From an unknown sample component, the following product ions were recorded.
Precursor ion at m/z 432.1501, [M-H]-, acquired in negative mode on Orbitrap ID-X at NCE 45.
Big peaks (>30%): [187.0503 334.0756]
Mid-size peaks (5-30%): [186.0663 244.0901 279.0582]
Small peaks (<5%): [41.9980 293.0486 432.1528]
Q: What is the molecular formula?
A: C23H23N5O2S
Q: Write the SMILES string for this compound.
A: CC(C)(C)CC(=O)Nc1cc(-c2cccs2)nn1-c1nc(=O)cc(-c2ccccc2)[nH]1
